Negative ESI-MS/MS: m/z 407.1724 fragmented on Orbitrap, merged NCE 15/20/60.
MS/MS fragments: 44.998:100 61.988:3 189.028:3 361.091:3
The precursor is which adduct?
[M+HCOO]-
What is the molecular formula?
C21H22N4O2
Proposed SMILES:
O=C(c1ccc(-n2cnnc2)cc1)N1CCC(C(O)c2ccccc2)CC1
